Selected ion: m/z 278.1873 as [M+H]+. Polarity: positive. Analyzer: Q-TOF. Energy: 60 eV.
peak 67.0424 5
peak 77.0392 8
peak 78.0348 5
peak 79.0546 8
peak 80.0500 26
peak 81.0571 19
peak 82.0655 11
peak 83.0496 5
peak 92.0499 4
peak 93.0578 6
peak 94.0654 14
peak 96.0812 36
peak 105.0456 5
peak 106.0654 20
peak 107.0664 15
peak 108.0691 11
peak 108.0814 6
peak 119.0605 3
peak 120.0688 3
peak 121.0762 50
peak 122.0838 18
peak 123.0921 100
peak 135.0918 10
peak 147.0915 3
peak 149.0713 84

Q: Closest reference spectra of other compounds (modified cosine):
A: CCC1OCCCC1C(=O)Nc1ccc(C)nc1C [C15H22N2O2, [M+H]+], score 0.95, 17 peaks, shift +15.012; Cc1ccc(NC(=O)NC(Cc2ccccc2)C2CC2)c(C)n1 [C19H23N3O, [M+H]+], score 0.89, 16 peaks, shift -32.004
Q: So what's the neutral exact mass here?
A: 277.1790
Q: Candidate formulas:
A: C12H24FN3O3 (-0.5 ppm), C15H23N3O2 (+3.6 ppm), C10H24ClN7 (+6.7 ppm); 9 CHNOPSFCl formulas within 10 ppm
Q: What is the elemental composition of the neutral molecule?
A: C15H23N3O2
Q: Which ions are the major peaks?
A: 149.0713 C8H9N2O+, 123.0921 C7H11N2+, 121.0762 C7H9N2+
Q: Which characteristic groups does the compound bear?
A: amide; primary amine; pyridine
Q: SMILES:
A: Cc1ccc(NC(=O)C(CN)C2CCOCC2)c(C)n1
